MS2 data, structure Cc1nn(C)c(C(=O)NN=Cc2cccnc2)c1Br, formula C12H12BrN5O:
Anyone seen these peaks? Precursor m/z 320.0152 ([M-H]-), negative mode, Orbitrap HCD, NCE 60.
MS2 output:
* 172.9711;10
* 131.9446;55
* 118.0297;2
* 78.9182;100 = Br-
* 52.0187;4
* 41.9980;10 = CNO-
